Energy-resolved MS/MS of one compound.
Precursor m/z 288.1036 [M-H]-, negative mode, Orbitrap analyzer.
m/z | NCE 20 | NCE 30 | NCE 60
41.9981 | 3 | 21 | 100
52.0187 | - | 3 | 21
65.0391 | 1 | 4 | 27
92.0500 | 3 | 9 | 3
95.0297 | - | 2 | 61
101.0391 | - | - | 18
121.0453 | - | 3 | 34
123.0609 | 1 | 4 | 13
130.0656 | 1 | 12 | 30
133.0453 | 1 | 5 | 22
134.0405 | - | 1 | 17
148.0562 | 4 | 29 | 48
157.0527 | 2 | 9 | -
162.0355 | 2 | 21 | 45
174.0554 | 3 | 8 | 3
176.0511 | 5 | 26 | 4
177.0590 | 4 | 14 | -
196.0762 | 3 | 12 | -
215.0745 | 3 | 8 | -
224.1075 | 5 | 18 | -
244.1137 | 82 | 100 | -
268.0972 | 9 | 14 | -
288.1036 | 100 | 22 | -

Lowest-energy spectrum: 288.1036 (C16H15FNO3-) on top. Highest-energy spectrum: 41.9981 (CNO-) on top.
- List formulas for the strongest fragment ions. 268.0972 C16H14NO3-, 244.1137 C15H15FNO-, 224.1075 C15H14NO-, 196.0762 C13H10NO-, 177.0590 C10H8FNO-, 148.0562 C9H7FN-, 134.0405 C8H5FN-, 133.0453 C9H6F-
- Which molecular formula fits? C16H16FNO3
- Tentative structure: O=C(O)c1ccc(F)c2c1CN(C(=O)C1CC=CC1)CC2
